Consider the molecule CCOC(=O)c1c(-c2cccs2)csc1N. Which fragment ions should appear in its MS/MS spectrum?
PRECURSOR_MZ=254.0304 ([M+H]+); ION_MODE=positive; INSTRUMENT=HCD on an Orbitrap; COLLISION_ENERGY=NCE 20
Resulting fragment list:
mzs = np.array([181.001, 182.009, 207.988, 225.999, 254.030])
intensities = np.array([0.09, 0.04, 0.60, 1.00, 0.95])
